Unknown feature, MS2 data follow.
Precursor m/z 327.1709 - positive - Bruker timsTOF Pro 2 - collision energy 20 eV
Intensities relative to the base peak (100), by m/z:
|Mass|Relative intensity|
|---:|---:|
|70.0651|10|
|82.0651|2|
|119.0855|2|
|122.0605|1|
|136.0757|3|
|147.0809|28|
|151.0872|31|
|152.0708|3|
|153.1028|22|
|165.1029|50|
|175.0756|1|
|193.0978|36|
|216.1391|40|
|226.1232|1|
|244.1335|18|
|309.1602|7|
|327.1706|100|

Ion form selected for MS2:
[M+H]+
What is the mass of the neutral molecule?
326.1630
Any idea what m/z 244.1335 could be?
C15H18NO2+
Precursor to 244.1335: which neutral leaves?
C4H5NO
MolecularFormula:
C19H22N2O3
Translate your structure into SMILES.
Cc1cc(C2CCCN2C(=O)COc2ccc3c(c2)CCC3)no1
